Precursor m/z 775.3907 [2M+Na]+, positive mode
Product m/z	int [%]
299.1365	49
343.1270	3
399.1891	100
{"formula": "C20H28N2O5", "precursor_ion": "C40H56N4NaO10+", "smiles": "CC(C)(C)OC(=O)NCCC(=O)N1CCCC1c1ccc2c(c1)OCCO2", "instrument": "Bruker timsTOF Pro 2", "collision_energy": "40 eV", "ccs": "277.6"}
